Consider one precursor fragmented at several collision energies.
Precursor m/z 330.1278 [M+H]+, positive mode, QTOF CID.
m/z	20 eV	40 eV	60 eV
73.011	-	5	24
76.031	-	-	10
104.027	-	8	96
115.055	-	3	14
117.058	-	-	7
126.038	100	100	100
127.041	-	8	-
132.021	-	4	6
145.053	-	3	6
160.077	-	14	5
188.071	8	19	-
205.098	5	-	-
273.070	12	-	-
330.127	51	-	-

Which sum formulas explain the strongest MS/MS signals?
273.070 C14H13N2O2S+; 188.071 C11H10NO2+; 160.077 C10H10NO+; 126.038 C6H8NS+
Empirical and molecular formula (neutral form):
C17H19N3O2S
What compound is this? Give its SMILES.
Cc1csc(CCNC(=O)c2ccc(C(=O)NC3CC3)cc2)n1
Name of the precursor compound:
N1-cyclopropyl-N4-[2-(4-methyl-1,3-thiazol-2-yl)ethyl]benzene-1,4-dicarboxamide
